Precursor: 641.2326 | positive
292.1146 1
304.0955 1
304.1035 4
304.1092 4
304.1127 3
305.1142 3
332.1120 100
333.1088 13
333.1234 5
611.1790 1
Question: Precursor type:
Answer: [2M+Na]+
Question: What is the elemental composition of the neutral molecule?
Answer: C16H15N5O2
Question: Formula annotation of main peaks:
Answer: 332.1120 C16H15N5NaO2+
Question: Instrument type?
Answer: Bruker timsTOF Pro 2
Question: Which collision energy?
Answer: 20 eV
Question: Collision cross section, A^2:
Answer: 227.3
